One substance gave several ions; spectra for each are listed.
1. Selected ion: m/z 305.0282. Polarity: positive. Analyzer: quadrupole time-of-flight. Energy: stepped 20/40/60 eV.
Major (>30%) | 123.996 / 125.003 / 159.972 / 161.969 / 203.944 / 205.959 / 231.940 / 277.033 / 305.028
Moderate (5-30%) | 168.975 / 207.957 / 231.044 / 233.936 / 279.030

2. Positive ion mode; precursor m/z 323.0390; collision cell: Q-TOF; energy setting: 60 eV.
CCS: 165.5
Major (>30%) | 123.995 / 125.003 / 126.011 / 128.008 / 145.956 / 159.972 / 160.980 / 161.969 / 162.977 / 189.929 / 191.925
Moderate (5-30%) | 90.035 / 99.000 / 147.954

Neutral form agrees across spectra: 322.0315 from 305.0282 as [M+H-H2O]+, 322.0317 from 323.0390 as [M+H]+.
FORMULA: C12H16Cl2N2O2S
FRAGMENTS: from the [M+H]+ precursor, 189.929 C6H2Cl2NS+, 159.972 C6H4Cl2N+, 145.956 C5H2Cl2N+, 126.011 C6H5ClN+, 123.995 C6H3ClN+
SMILES: CCN(CC)C(=O)CS(=O)Cc1ncc(Cl)cc1Cl
NAME: 2-[(3,5-dichloropyridin-2-yl)methanesulfinyl]-N,N-diethylacetamide
